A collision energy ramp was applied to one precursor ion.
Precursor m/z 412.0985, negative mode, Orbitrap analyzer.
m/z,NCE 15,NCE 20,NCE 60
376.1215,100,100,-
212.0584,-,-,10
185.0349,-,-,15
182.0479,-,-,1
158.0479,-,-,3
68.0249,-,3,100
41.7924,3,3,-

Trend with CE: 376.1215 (C20H15FN5O2-) dominant early, 68.0249 (C2H2N3-) dominant late.
Adduct	[M+Cl]-
Fragments	376.1215 C20H15FN5O2-, 185.0349 C10H5N2O2-, 68.0249 C2H2N3-
Formula	C20H16FN5O2
Smiles	C(=O)(CCn1ccnn1)Nc1ccc(Oc2ccc(F)cc2)c2ccncc12
Name	N-[5-(4-fluorophenoxy)isoquinolin-8-yl]-3-(1H-1,2,3-triazol-1-yl)propanamide
